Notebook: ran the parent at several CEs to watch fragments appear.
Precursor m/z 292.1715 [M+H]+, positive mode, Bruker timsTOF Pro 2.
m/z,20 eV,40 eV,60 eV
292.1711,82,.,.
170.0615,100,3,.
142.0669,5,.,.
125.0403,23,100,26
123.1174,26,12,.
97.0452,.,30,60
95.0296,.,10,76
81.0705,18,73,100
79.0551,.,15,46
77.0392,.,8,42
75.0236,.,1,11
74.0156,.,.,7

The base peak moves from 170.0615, C8H9FNO2+, at the lowest energy to 81.0705, C6H9+, at the highest.
FORMULA: C17H22FNO2
SMILES: CC(NC(=O)COc1ccccc1F)C1CC2CCC1C2
